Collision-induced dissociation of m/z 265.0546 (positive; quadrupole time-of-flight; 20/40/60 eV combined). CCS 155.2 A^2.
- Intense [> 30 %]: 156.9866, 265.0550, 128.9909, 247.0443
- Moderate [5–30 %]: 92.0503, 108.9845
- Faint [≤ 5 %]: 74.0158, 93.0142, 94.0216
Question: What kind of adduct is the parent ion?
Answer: [M+H]+
Question: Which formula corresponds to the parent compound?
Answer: C13H10ClFN2O
Question: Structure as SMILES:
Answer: O=C(NCc1ccccn1)c1ccc(Cl)cc1F
